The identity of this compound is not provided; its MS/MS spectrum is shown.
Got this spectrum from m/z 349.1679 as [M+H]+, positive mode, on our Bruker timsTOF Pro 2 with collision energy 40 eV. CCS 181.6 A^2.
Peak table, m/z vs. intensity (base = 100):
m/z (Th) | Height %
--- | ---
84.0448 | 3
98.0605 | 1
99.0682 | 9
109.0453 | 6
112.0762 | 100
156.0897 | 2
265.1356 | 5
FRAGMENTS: 265.1356 C14H18FN2O2+, 112.0762 C6H10NO+, 109.0453 C7H6F+
DIAGNOSTIC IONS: 109.0453 = fluorobenzyl
FORMULA: C17H21FN4O3
SMILES: Cc1noc(C2C(C)OCCN2CC(=O)NCc2ccc(F)cc2)n1
NAME: N-[(4-fluorophenyl)methyl]-2-[(2R,3S)-2-methyl-3-(3-methyl-1,2,4-oxadiazol-5-yl)morpholin-4-yl]acetamide
